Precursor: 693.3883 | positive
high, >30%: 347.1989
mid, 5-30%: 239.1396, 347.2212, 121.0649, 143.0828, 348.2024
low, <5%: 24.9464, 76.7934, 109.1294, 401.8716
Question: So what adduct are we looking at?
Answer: [2M+H]+
Question: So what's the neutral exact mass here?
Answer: 346.1893
Question: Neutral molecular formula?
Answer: C19H26N2O4
Question: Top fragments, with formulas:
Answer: 239.1396 C12H19N2O3+, 143.0828 C6H11N2O2+, 121.0649 C8H9O+
Question: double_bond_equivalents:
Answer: 8
Question: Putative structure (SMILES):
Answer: COc1ccc(C2(CNC(=O)C3CC(=O)N(C)C3)CCOCC2)cc1
Question: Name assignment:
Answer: N-{[4-(4-methoxyphenyl)oxan-4-yl]methyl}-1-methyl-5-oxopyrrolidine-3-carboxamide
Question: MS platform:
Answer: Bruker timsTOF Pro 2
Question: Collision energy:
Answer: 40 eV
Question: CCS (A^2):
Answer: 259.2
